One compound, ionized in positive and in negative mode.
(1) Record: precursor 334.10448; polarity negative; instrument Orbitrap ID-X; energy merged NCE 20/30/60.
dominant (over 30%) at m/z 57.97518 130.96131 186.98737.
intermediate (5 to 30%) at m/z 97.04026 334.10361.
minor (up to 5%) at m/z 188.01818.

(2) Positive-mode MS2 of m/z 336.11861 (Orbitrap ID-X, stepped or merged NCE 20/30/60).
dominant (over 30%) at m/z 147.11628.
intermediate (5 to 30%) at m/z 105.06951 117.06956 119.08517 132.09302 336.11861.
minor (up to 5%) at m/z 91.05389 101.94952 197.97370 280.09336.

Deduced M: 335.1118 from 334.10448 as [M-H]-; 335.1113 from 336.11861 as [M+H]+.
Formula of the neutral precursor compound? C16H21N3OS2. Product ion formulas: from the [M-H]- precursor, 186.98737 C5H5N3OS2-, 130.96131 C2HN3S2-. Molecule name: N-{5-[(4-tert-butylbenzyl)sulfanyl]-1,3,4-thiadiazol-2-yl}propanamide. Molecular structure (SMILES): CCC(=O)Nc1nnc(SCc2ccc(C(C)(C)C)cc2)s1.
